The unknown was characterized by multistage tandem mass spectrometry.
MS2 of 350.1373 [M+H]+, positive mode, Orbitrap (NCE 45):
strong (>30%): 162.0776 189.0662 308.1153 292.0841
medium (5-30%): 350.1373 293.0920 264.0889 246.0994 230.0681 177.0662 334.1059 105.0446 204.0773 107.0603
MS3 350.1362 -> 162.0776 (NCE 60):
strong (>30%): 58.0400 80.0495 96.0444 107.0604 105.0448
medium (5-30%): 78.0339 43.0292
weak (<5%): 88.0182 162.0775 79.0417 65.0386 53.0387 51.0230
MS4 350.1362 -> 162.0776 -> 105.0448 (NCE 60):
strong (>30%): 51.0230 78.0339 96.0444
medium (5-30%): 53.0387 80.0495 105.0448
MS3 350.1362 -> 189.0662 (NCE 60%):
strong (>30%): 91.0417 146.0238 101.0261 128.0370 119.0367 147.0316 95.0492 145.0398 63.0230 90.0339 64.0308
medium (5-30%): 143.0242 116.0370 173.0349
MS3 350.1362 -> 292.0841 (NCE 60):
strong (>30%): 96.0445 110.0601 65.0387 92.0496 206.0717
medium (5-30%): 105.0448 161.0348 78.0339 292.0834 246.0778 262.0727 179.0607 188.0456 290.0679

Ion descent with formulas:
C17H16N7O2+ -(C10H8N2O2)-> C7H8N5+ -(CH3N3)-> C6H5N2+
C17H16N7O2+ -(C7H7N5)-> C10H9N2O2+
C17H16N7O2+ -(C2H6N2)-> C15H10N5O2+
- What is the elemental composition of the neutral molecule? C17H15N7O2
- What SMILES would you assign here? COc1cc2ncnc(-n3nc(-c4ccccn4)nc3N)c2cc1OC
